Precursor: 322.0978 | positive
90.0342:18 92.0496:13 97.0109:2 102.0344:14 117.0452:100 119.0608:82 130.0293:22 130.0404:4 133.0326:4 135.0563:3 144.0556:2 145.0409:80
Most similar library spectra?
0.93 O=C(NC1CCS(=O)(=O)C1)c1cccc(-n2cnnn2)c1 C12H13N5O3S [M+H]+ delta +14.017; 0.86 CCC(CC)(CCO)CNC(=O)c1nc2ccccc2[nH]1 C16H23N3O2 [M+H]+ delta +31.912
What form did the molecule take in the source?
[M+H]+
MolecularFormula:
C13H15N5O3S
For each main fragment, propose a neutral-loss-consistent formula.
133.0326 C5H9O2S+, 130.0404 C7H4N3+, 102.0344 C7H4N+, 92.0496 C6H6N+, 90.0342 C6H4N+
Functional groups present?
amide; sulfone; benzene ring
Which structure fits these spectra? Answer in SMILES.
n1nncn1-c1cccc(C(=O)NC2(C)CCS(=O)(=O)C2)c1
MS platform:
Bruker timsTOF Pro 2
Collision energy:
40 eV
Collision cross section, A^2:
174.9
